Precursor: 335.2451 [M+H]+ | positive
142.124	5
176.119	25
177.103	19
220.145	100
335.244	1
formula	C18H30N4O2
smiles	C1CCCC(c2cc(C(=O)NCCN3CCC(OC)CC3)[nH]n2)C1
name	3-cyclohexyl-N-[2-(4-methoxypiperidin-1-yl)ethyl]-1H-pyrazole-5-carboxamide
instrument	Bruker timsTOF Pro 2
collision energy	40 eV
ccs	192.0
